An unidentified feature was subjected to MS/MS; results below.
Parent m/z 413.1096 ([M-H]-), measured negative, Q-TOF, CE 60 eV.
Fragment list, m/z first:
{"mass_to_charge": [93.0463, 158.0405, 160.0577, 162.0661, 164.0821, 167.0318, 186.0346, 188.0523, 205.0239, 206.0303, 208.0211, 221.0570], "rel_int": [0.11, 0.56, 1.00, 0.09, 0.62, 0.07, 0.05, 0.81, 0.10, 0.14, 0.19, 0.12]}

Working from [M-H]-: M = 413.1096 + 1.0073 = 414.1169 Da.
Of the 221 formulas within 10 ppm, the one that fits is C20H19FN4O3S (+1.7 ppm, RDBE 13).
The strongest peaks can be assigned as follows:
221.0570 C11H10FN2S-, loss of C9H8N2O3
205.0239 C10H6FN2S-, loss of C10H12N2O3
164.0821 C8H10N3O-, loss of C12H8FNO2S
162.0661 C8H8N3O-, loss of C12H10FNO2S
93.0463 C5H5N2-, loss of C15H13FN2O3S
Possible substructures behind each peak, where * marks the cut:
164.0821 *Nc1cc(C(=O)N(C)C)ccn1
162.0661 *Nc1cc(C(=O)N(C)C)ccn1
93.0463 *Nc1cc(*)ccn1
Identified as O=C(c1ccnc(NC(=O)Cn2c(-c3ccc(F)cc3)c(C)sc2=O)c1)N(C)C (molecular formula C20H19FN4O3S).
